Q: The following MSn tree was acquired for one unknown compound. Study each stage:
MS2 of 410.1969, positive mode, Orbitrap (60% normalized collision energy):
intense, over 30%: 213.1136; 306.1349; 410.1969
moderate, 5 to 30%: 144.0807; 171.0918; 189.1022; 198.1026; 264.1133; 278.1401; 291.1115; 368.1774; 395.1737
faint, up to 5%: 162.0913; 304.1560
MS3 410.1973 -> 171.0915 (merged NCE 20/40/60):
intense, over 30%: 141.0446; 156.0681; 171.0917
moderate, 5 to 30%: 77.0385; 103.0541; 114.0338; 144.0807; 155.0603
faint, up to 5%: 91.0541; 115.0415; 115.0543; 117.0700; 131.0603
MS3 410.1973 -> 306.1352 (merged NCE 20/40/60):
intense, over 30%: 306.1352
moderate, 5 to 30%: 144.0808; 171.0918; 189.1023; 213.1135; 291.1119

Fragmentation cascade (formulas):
C25H24N5O+ -(C14H13N3O)-> C11H11N2+
C25H24N5O+ -(C8H8)-> C17H16N5O+
1. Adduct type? [M+H]+
2. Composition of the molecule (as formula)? C25H23N5O
3. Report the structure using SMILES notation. CCc1ccc2nc(Nc3ncc4c(n3)CC(c3ccccc3)CC4=O)nc(C)c2c1
